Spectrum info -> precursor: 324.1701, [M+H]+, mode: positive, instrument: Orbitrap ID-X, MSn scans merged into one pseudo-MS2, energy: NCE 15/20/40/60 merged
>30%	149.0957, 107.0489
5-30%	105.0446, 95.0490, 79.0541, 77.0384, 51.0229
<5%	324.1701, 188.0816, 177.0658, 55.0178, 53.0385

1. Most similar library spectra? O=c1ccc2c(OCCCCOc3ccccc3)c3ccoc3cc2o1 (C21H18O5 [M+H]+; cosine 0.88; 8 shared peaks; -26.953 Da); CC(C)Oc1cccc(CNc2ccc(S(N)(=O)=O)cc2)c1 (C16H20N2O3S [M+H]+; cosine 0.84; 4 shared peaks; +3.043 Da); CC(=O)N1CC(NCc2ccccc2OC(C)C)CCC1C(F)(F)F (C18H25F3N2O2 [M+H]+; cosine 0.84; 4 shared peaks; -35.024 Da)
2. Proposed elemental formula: C19H21N3O2
3. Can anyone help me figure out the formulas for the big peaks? 149.0957 C10H13O+, 107.0489 C7H7O+, 95.0490 C6H7O+, 79.0541 C6H7+, 77.0384 C6H5+
4. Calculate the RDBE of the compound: 11
5. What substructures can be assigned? amide, benzene ring, pyridine, imidazole
6. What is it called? 7-METHYL-N-{[4-(PROPAN-2-YLOXY)PHENYL]METHYL}IMIDAZO[1,2-A]PYRIDINE-2-CARBOXAMIDE
7. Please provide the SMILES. Cc1ccn2cc(C(=O)NCc3ccc(OC(C)C)cc3)nc2c1
